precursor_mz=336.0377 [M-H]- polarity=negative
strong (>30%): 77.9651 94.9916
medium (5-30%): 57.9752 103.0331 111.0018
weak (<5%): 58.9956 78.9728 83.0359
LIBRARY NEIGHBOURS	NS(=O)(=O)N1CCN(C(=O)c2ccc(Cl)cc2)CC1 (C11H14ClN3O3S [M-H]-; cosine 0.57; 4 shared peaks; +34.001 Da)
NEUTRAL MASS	337.0449
FORMULA	C8H15N7O2S3
PRECURSOR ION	C8H14N7O2S3-
SMILES	NC(N)=Nc1nc(CSCCC(N)=NS(N)(=O)=O)cs1
NAME	famotidine
INSTRUMENT	Orbitrap ID-X
COLLISION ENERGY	NCE 60%
